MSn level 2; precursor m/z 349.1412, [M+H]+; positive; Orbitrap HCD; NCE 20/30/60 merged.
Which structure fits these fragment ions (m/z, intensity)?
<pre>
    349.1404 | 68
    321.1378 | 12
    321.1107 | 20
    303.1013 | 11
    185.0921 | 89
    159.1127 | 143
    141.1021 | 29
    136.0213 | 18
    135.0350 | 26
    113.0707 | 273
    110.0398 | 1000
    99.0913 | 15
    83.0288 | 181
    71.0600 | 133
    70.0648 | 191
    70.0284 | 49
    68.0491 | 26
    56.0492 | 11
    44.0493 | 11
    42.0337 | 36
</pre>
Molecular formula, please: C15H17FN6O3. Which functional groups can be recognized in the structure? amide; carbamate; benzene ring; piperazine; aryl fluoride. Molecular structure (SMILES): N1(C(=O)c2nnn(-c3ccc(F)cc3)n2)CCN(C(=O)OCC)CC1.
